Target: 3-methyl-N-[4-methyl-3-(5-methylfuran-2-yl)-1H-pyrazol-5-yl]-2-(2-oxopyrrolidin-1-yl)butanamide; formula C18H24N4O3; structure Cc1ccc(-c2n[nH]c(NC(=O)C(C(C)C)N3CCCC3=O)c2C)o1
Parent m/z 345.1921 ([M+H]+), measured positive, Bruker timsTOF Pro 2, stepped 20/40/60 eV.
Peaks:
m=86.061 i=92, m=98.060 i=50, m=140.108 i=1000, m=168.102 i=170, m=327.182 i=27, m=345.193 i=24
